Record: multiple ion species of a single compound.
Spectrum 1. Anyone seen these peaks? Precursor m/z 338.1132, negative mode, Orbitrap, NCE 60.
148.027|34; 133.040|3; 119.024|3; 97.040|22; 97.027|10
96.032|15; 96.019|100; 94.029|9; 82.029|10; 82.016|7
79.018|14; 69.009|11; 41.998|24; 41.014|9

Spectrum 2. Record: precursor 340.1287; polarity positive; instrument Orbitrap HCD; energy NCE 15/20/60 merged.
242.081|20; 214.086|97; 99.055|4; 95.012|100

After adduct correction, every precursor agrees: 339.1205 from 338.1132 as [M-H]-; 339.1214 from 340.1287 as [M+H]+.
{"formula": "C18H17N3O4", "fragments": "from the [M+H]+ precursor, 242.081 C14H12NO3+, 214.086 C13H12NO2+, 99.055 C4H7N2O+, 95.012 C5H3O2+", "smiles": "Cc1cc(NC(=O)C(Cc2ccccc2)NC(=O)c2ccco2)no1"}
